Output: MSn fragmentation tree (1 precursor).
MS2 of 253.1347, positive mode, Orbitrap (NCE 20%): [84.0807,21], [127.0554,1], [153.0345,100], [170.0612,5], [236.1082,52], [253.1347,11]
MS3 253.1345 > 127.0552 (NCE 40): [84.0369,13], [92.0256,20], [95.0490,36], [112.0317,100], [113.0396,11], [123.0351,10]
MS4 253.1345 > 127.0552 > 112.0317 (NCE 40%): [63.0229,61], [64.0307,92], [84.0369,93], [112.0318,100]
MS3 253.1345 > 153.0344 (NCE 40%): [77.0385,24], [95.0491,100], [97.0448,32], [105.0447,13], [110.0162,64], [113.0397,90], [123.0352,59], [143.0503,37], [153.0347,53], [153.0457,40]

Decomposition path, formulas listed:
C13H18FN2O2+ -(C6H10N2O)-> C7H8FO+ -(CH3)-> C6H5FO+
C13H18FN2O2+ -(C5H12N2)-> C8H6FO2+
1. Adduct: [M+H]+
2. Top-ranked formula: C13H17FN2O2
3. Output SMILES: COc1ccc(C(=O)NCC2(CN)CC2)cc1F
